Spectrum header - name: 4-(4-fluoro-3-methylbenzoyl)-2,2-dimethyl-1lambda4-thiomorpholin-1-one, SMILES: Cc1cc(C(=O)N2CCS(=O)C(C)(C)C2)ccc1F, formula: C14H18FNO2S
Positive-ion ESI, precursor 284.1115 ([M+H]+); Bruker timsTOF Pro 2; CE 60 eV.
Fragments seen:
**WEAK [0-5%]** 158.0727 [C11H10O+], 77.0064 [C2H5OS+], 89.0383 [C7H5+]
**MEDIUM [5-30%]** 137.0404 [C8H6FO+]
**STRONG [30-100%]** 109.0457 [C7H6F+], 83.0294
